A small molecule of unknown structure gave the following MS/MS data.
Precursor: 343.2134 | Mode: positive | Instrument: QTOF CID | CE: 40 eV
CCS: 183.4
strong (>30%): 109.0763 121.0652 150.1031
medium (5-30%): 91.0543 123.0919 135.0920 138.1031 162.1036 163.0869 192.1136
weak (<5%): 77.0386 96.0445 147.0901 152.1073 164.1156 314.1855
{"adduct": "[M+H]+", "neutral_mass": "342.2056", "precursor_ion": "C19H27N4O2+", "fragments": "150.1031 C8H12N3+, 121.0652 C8H9O+, 109.0763 C6H9N2+", "diagnostic_ions": "91.0543 = benzyl/tropylium", "formula": "C19H26N4O2", "rdbe": "9", "groups": "amide; methoxy; secondary amine; benzene ring; pyrrolidine; pyrazole", "smiles": "c1(OC)cccc(CN(C)C(=O)C2CNCC2c2cnn(C)c2C)c1"}
